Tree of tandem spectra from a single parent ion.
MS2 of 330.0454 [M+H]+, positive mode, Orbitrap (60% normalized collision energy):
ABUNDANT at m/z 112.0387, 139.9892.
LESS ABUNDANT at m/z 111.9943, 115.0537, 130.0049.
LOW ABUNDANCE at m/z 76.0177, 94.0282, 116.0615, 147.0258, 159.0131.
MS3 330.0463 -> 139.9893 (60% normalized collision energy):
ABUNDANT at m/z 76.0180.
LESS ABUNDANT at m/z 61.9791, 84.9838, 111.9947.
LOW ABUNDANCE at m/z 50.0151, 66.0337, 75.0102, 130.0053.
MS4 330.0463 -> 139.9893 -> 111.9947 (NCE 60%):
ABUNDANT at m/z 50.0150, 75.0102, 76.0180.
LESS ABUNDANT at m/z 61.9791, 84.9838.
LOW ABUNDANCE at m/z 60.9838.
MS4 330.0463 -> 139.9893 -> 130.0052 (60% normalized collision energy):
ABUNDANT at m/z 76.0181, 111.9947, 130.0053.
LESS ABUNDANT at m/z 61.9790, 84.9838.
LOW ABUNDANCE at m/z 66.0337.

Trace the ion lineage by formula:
C16H13ClN3OS+ -(C10H10N2S)-> C6H3ClNO+ -(CO)-> C5H3ClN+
- Elemental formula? C16H12ClN3OS
- Elucidated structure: Cc1sc(NC(=O)c2cccnc2Cl)nc1-c1ccccc1
